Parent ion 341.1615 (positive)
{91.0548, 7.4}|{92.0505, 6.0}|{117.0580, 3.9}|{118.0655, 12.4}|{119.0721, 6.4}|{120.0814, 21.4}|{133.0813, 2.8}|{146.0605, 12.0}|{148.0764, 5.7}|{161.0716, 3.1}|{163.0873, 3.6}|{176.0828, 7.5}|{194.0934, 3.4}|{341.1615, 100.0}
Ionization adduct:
[M+H]+
Possible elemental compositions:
C18H20N4O3 (+2.0 ppm), C10H24N6O5S (+3.9 ppm), C18H23ClF2N2 (+7.2 ppm), C18H25FO3S (+9.9 ppm); 50 CHNOPSFCl formulas within 10 ppm
Molecular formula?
C18H20N4O3
Looking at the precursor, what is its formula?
C18H21N4O3+
Q: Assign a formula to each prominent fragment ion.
146.0605 C9H8NO+, 120.0814 C8H10N+, 118.0655 C8H8N+
Report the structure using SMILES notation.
O=C(O)c1cn[nH]c1C1CCCCN1C(=O)c1ccnc(C2CC2)c1
Which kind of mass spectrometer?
Bruker timsTOF Pro 2
Which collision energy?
20/40/60 eV combined
Collision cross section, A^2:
180.2
